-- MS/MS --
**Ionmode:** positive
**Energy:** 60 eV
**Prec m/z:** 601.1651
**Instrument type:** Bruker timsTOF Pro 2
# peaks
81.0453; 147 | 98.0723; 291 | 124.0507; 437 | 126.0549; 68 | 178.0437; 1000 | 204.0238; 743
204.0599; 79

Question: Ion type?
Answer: [2M+H]+
Question: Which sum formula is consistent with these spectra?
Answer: C13H12N6OS
Question: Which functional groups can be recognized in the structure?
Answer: urea; pyridine; imidazole; thiazole
Question: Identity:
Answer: 3-[(1H-imidazol-2-yl)methyl]-1-[4-(pyridin-3-yl)-1,3-thiazol-2-yl]urea
Question: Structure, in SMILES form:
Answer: c1(NC(=O)NCc2ncc[nH]2)nc(-c2cccnc2)cs1
